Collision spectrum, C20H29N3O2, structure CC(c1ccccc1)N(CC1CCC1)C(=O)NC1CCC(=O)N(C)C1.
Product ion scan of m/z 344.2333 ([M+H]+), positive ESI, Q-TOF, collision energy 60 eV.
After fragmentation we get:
77.0390 (153, C6H5+), 79.0548 (137, C6H7+), 98.0607 (36, C5H8NO+), 103.0550 (163, C8H7+), 105.0705 (999, C8H9+), 112.0763 (115, C6H10NO+), 129.1030 (22, C6H13N2O+)
Ion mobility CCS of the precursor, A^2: 184.3
